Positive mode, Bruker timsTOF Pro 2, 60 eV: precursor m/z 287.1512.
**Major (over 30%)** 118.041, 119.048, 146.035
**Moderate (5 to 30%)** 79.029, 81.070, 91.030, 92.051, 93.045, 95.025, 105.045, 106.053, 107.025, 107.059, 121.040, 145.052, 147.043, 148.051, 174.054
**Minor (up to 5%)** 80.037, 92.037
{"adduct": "[M+H]+", "formula": "C15H18N4O2", "smiles": "C12(CCCC1)COCCN2C(=O)c1cnn2ccncc12"}
